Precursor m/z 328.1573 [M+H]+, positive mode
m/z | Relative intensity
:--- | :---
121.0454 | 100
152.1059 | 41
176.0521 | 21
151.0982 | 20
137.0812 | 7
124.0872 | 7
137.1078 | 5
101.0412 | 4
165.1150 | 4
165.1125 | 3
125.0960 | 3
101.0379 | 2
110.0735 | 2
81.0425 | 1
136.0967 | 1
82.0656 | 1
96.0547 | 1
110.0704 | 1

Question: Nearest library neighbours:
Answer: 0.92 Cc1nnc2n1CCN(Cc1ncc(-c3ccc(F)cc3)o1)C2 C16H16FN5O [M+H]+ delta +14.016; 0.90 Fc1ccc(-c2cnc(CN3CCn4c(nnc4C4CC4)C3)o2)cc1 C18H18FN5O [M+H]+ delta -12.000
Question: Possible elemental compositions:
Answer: C17H18FN5O (+1.5 ppm), C14H19F2N5O2 (-2.0 ppm), C17H26FNS2 (+2.9 ppm), C15H23FN3O2P (-3.6 ppm); 36 CHNOPSFCl formulas within 10 ppm
Question: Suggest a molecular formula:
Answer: C17H18FN5O
Question: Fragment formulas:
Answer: 176.0521 C10H7FNO+, 165.1125 C8H13N4+, 151.0982 C7H11N4+, 137.0812 C6H9N4+, 124.0872 C6H10N3+
Question: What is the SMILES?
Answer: CCc1nnc2n1CCN(Cc1ncc(-c3ccc(F)cc3)o1)C2
Question: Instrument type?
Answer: Bruker timsTOF Pro 2
Question: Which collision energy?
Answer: 40 eV
Question: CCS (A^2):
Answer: 178.0
